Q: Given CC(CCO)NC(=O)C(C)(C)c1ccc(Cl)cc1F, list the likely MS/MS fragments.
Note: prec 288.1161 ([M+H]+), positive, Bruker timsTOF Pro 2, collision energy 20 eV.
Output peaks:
strong (>30%): 171.038 [C9H9ClF+]
medium (5-30%): 270.107 [C14H18ClFNO+] 271.090 [C14H17ClFO2+] 288.117 [C14H20ClFNO2+]
weak (<5%): 143.007 216.059 [C10H12ClFNO+] 217.043
